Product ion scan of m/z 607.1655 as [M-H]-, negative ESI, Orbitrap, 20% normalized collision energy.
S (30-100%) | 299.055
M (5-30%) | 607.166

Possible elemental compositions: C36H33ClN2OS2 (+0.8 ppm), C21H37FN2O13S2 (+1.1 ppm), C28H32O15 (-2.2 ppm); 469 CHNOPSFCl formulas within 5 ppm. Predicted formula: C28H32O15. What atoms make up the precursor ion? C28H31O15-. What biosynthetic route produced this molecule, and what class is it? Shikimates and Phenylpropanoids / Flavonoids. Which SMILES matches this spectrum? c1c(OC2OC(COC3OC(C)C(O)C(O)C3O)C(O)C(O)C2O)cc(O)c2c(=O)cc(-c3ccc(OC)c(O)c3)oc12. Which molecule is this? diosmin. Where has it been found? Citrus reticulata, Citrus deliciosa, Pratia nummularia, Mentha x piperita, among others.
